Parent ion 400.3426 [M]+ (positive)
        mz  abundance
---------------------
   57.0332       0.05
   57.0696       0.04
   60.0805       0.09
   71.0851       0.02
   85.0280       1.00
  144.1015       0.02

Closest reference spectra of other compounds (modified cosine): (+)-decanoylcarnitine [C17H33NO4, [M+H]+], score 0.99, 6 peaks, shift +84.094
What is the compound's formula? C23H46NO4+
What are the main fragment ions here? 85.0280 C4H5O2+, 60.0805 C3H10N+, 57.0332 C3H5O+
Annotation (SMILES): CCCCCCCCCCCCCCCC(=O)OC(CC(=O)O)C[N+](C)(C)C
Any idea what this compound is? Palmitoylcarnitine
Which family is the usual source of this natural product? Hominidae
Which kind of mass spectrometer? Orbitrap ID-X
Collision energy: NCE 60
